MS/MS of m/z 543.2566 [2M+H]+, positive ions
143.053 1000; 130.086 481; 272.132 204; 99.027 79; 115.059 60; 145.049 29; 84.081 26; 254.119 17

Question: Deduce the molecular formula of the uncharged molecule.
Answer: C13H21NO3S
Question: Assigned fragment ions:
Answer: 272.132 C13H22NO3S+, 143.053 C7H11OS+, 130.086 C6H12NO2+, 115.059 C6H11S+, 99.027 C5H7S+
Question: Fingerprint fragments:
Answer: 84.081 = tetrahydropyridinium (piperidine type)
Question: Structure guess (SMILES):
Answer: O=C(O)C1CCCCN1C(=O)CC1CCSCC1
Question: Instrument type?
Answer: Bruker timsTOF Pro 2
Question: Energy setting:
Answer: 40 eV
Question: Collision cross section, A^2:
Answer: 219.5
